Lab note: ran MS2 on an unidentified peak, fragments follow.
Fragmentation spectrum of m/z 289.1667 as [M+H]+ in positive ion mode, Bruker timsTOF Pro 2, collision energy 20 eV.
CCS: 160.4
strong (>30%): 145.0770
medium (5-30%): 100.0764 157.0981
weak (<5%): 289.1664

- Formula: C15H20N4O2
- Give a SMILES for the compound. COC1CC(C(N)=O)N(Cc2cnc3c(C)cccn23)C1
